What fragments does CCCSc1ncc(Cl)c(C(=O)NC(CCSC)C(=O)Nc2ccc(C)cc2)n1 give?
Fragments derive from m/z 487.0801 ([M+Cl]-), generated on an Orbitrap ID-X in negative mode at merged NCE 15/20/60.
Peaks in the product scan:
Major (30-100%): m/z 263.0839; 451.1010
Moderate (5-30%): m/z 82.0292
